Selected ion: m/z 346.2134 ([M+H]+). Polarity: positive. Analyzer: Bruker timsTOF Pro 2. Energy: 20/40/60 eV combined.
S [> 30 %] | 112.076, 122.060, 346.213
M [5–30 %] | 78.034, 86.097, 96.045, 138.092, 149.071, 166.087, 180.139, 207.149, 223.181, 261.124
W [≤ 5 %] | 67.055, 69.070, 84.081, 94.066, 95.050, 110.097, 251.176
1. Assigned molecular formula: C19H27N3O3
2. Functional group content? amide, pyridine, piperidine
3. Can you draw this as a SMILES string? n1cccc(OC(C)C(=O)NC2CCC(C(=O)N3CCCCC3)C2)c1
